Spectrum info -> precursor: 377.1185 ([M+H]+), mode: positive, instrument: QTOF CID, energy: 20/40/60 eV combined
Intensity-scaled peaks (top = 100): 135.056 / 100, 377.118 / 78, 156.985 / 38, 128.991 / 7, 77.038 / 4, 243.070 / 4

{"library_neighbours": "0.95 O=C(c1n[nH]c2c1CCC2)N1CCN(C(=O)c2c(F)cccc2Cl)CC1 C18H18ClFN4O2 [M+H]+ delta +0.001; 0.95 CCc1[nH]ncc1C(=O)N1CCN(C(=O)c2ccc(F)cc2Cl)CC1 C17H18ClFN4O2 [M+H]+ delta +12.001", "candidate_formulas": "C13H15F3N6O4 (+1.4 ppm), C18H18ClFN4O2 (+2.6 ppm), C10H19ClF6N4O2 (+3.1 ppm), C14H14ClFN10 (+9.8 ppm); 135 CHNOPSFCl formulas within 10 ppm", "formula": "C18H18ClFN4O2", "fragments": "243.070 C11H13ClFN2O+; 156.985 C7H3ClFO+; 135.056 C7H7N2O+; 128.991 C6H3ClF+; 77.038 C6H5+", "groups": "amide, benzene ring, piperazine, pyrazole, aryl fluoride, aryl chloride", "smiles": "O=C(c1ccc(F)cc1Cl)N1CCN(C(=O)c2n[nH]c3c2CCC3)CC1"}
